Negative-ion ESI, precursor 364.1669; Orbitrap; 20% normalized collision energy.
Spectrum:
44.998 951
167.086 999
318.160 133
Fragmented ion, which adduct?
[M+HCOO]-
State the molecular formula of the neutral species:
C20H21N3O
Can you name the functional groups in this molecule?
amide; benzene ring; imidazole
Elucidated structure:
O=C(NCCCn1ccnc1)C(c1ccccc1)c1ccccc1
